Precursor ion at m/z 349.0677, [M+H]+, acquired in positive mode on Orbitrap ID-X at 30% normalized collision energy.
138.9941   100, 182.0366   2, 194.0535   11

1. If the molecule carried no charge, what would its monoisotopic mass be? 348.0601
2. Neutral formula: C13H12ClF3N4O2
3. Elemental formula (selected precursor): C13H13ClF3N4O2+
4. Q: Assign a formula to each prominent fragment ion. 194.0535 C6H7F3N3O+
5. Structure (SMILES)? Cn1c(C(F)(F)F)nn(CCNC(=O)c2ccccc2Cl)c1=O
